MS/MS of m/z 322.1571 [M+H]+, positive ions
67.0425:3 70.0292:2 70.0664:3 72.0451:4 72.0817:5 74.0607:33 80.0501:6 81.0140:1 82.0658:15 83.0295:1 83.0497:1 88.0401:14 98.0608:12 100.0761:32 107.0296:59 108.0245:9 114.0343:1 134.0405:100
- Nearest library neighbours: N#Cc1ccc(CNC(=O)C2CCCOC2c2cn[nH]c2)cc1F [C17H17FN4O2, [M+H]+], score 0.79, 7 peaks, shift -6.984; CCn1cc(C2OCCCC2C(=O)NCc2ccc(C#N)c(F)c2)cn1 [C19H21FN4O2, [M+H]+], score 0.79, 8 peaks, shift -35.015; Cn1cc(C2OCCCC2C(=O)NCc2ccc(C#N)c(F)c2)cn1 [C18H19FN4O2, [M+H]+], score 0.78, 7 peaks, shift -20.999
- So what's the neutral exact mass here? 321.1489
- MolecularFormula: C16H20FN3O3
- Anything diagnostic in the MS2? 100.0761 = methylene-morpholinium
- Detected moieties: nitrile, urea, benzene ring, morpholine, aryl fluoride
- Structure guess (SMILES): CCOCC1CN(C(=O)NCc2ccc(C#N)c(F)c2)CCO1
- Name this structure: N-[(4-cyano-3-fluorophenyl)methyl]-2-(ethoxymethyl)morpholine-4-carboxamide
- MS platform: Bruker timsTOF Pro 2
- CE: 60 eV
- CCS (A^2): 177.0
